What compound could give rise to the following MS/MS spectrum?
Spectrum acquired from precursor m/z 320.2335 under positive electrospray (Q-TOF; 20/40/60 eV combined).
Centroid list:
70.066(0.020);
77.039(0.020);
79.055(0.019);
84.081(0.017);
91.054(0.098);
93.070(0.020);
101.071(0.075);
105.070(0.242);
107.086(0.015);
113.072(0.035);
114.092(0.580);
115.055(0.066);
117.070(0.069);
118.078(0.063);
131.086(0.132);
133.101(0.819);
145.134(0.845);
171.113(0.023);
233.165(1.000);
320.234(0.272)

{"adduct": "[M+H]+", "neutral_mass": "319.2260", "precursor_ion": "C18H30N3O2+", "fragments": "233.165 C14H21N2O+; 145.134 C7H17N2O+; 133.101 C10H13+", "neutral_losses": "C4H9NO (morpholine) to 233.165", "diagnostic_ions": "91.054 = benzyl/tropylium", "formula": "C18H29N3O2", "rdbe": "6", "groups": "tertiary amine; urea; benzene ring; morpholine", "name": "1-[2-(3,5-dimethylphenyl)ethyl]-3-methyl-3-[2-(morpholin-4-yl)ethyl]urea", "smiles": "Cc1cc(C)cc(CCNC(=O)N(C)CCN2CCOCC2)c1"}
